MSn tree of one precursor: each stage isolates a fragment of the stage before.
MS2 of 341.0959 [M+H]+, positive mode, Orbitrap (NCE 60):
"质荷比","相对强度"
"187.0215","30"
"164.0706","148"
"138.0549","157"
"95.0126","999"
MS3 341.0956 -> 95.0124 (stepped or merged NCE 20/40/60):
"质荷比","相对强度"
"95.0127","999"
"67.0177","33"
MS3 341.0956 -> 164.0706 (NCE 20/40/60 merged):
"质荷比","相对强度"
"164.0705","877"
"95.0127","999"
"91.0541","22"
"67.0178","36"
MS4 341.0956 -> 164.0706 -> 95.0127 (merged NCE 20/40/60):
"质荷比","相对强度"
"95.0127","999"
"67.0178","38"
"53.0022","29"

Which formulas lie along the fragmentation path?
C18H17N2O3S+ -(C13H14N2OS)-> C5H3O2+
C18H17N2O3S+ -(C9H7NOS)-> C9H10NO2+ -(C4H7N)-> C5H3O2+
Based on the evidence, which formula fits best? C18H16N2O3S
SMILES: O=c1c(N2CCN(C(=O)c3ccco3)CC2)csc2ccccc12
